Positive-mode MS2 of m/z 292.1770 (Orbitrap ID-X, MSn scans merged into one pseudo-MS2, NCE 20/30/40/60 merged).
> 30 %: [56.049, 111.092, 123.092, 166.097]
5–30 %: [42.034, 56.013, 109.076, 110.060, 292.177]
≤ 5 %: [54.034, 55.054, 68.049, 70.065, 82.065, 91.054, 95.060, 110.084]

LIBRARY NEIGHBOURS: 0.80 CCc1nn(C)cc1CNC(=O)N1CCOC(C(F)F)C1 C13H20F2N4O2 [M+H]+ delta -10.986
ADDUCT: [M+H]+
CANDIDATE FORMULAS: C14H21N5O2 (+0.7 ppm), C9H22ClN9 (+3.6 ppm), C12H26N3O3P (-5.0 ppm); 5 CHNOPSFCl formulas within 5 ppm
FORMULA: C14H21N5O2
FRAGMENTS: 166.097 C8H12N3O+, 123.092 C7H11N2+, 111.092 C6H11N2+, 110.060 C6H8NO+, 109.076 C6H9N2+, 56.049 C3H6N+, 56.013 C2H2NO+, 42.034 C2H4N+
SMILES: CCc1onc(C)c1NC(=O)NCc1c(C)nn(C)c1C
